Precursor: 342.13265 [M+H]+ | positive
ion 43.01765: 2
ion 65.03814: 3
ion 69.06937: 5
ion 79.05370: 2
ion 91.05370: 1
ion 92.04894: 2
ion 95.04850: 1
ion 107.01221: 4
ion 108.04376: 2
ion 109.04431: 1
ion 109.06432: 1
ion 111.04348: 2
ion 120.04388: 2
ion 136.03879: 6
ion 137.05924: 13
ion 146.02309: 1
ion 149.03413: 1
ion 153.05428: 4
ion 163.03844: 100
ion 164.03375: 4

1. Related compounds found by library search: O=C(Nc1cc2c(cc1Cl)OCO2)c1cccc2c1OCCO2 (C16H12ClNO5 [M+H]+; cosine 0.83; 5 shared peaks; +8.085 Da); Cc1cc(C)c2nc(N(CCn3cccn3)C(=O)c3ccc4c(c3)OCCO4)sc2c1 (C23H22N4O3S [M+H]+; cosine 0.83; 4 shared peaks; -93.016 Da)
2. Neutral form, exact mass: 341.1263
3. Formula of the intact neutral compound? C19H19NO5
4. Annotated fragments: 164.03375 C8H6NO3+, 163.03844 C9H7O3+, 137.05924 C8H9O2+, 136.03879 C7H6NO2+, 107.01221 C6H3O2+, 65.03814 C5H5+
5. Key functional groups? ester; amide; benzene ring
6. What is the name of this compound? isopropyl 4-[(2,3-dihydro-1,4-benzodioxin-6-ylcarbonyl)amino]benzoate
7. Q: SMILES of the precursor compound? c1c(C(=O)Nc2ccc(C(=O)OC(C)C)cc2)ccc2c1OCCO2
8. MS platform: Orbitrap ID-X
9. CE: NCE 60%
